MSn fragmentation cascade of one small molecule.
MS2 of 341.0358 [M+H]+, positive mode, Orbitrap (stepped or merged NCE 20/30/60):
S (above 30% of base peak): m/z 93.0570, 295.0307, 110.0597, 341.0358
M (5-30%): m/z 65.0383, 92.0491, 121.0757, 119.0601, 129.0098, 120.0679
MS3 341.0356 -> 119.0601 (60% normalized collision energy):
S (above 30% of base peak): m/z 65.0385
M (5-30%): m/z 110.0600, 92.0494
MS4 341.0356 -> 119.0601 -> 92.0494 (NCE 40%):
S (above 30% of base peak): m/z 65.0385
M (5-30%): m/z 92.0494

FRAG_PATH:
C14H14ClN2O4S+ -(C7H7ClO4S)-> C7H7N2+ -(CHN)-> C6H6N+
FORMULA: C14H13ClN2O4S
SMILES: O=C(O)CN(Cc1ccccn1)S(=O)(=O)c1cccc(Cl)c1
